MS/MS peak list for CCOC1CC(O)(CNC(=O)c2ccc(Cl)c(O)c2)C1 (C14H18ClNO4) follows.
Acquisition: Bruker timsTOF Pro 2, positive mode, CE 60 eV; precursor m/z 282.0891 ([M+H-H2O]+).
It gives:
# Tall
98.999,104.038,126.994,154.990
